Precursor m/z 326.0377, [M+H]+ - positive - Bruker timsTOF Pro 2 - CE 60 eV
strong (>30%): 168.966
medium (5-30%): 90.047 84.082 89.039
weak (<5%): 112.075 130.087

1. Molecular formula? C14H16BrNO3
2. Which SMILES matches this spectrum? CC1(C(=O)O)CCN(C(=O)Cc2ccccc2Br)C1
